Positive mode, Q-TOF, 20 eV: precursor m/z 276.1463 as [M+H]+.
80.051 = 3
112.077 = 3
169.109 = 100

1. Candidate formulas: C13H17N5O2 (+2.9 ppm), C11H22N3O3P (-3.1 ppm), C10H21ClF3N3 (+5.1 ppm), C7H19F2N5O4 (-5.4 ppm), C12H21NO6 (+7.8 ppm); 12 CHNOPSFCl formulas within 10 ppm
2. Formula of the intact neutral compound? C13H17N5O2
3. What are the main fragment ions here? 169.109 C7H13N4O+
4. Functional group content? amide, methoxy, pyrrolidine
5. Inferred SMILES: COC1CN(C(=O)c2[nH]ccc2C)CC1c1c[nH]nn1
6. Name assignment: 4-[(3S,4S)-4-methoxy-1-(3-methyl-1H-pyrrole-2-carbonyl)pyrrolidin-3-yl]-1H-1,2,3-triazole
